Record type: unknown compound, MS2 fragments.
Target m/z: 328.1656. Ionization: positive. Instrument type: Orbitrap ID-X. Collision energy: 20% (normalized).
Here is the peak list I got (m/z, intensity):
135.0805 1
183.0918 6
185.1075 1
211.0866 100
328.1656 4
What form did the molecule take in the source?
[M+H]+
Formula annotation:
C18H21N3O3
Which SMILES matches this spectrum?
O=C(NCC1COCCO1)c1cnn(-c2ccccc2)c1C1CC1
